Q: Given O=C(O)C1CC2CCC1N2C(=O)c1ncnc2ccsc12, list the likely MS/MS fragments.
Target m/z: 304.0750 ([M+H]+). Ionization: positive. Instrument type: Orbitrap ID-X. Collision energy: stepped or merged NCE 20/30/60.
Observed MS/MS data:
68.049,16
79.054,44
95.049,11
107.049,16
135.001,100
163.032,5
180.023,95
181.007,14
191.027,5
258.069,4
286.065,14
304.075,74
